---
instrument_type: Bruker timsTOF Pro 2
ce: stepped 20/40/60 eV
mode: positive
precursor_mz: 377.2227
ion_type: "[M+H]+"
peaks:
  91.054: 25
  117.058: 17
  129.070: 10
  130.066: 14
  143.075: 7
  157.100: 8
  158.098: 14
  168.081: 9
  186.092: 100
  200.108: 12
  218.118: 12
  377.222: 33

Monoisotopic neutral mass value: 376.2151. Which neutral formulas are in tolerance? C17H28N8S (-0.9 ppm), C24H28N2O2 (+0.9 ppm), C16H32N4O4S (+2.7 ppm), C11H30F2N8O2S (-7.0 ppm); 45 CHNOPSFCl formulas within 10 ppm. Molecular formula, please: C24H28N2O2. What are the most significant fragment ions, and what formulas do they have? 218.118 C13H16NO2+, 200.108 C13H14NO+, 186.092 C12H12NO+, 158.098 C11H12N+, 130.066 C9H8N+, 129.070 C10H9+, 117.058 C8H7N+, 91.054 C7H7+. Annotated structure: CCCn1c(C(=O)N2CCCC(CO)(c3ccccc3)C2)cc2ccccc21.
